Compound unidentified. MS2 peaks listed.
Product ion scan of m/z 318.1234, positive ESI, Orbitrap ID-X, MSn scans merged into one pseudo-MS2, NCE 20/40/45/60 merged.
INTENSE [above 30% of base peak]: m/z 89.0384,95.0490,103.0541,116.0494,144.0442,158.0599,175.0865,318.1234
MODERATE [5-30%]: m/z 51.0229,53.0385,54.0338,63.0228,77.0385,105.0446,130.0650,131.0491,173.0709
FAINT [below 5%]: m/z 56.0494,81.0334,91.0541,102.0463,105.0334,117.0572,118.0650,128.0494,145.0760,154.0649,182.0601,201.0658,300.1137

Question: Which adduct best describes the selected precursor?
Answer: [M+H]+
Question: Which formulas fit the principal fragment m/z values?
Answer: 175.0865 C10H11N2O+; 158.0599 C10H8NO+; 144.0442 C9H6NO+; 116.0494 C8H6N+; 77.0385 C6H5+
Question: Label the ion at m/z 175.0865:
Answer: C10H11N2O+
Question: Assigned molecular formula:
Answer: C19H15N3O2
Question: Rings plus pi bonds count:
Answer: 14
Question: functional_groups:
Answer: amide; benzene ring; pyridine; indole; furan
Question: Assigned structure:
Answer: O=C(NCc1ccc(-c2ccoc2)nc1)c1c[nH]c2ccccc12
